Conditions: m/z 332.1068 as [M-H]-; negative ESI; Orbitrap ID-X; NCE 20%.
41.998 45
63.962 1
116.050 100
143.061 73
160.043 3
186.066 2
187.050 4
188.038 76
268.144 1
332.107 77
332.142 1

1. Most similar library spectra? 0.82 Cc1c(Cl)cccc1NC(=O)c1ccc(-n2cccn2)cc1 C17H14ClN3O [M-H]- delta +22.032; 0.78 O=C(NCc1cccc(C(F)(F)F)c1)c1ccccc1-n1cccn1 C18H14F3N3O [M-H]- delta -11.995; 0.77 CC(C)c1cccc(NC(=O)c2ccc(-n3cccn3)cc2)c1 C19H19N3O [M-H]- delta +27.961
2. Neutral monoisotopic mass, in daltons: 333.1147
3. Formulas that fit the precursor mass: C14H21FNO5P (-0.2 ppm), C16H19N3O3S (-1.9 ppm), C10H25Cl2N5OS (-4.8 ppm); 35 CHNOPSFCl formulas within 5 ppm
4. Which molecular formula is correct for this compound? C16H19N3O3S
5. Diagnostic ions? 41.998 = cyanate
6. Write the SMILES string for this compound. O=C(NCC1CCCS(=O)(=O)C1)c1ccnn1-c1ccccc1
